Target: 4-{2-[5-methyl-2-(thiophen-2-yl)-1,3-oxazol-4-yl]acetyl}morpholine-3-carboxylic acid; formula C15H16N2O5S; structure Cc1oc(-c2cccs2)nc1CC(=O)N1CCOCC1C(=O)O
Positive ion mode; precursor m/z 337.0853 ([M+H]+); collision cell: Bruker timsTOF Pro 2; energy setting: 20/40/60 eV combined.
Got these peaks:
> 178.033 | 100 [C9H8NOS+]
> 337.086 | 62 [C15H17N2O5S+]
> 291.081 | 55 [C14H15N2O3S+]
> 110.007 | 50
> 224.039 | 33
> 206.028 | 30 [C10H8NO2S+]
> 86.061 | 15 [C4H8NO+]
> 110.994 | 14 [C4HNO3+]
Collision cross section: 177.3
